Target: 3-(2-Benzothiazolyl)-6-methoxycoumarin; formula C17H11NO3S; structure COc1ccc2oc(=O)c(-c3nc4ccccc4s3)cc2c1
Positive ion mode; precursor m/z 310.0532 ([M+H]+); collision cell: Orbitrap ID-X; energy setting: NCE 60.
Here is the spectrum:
strong (>30%): 239.0399 267.0348 [C15H9NO2S+]
medium (5-30%): 211.0450 120.0442 310.0528 [C17H12NO3S+] 295.0299 [C16H9NO3S+] 210.0372 110.0598 223.0450 282.0587 [C16H12NO2S+] 95.0127
weak (<5%): 92.0494 79.0211 238.0315 65.0384
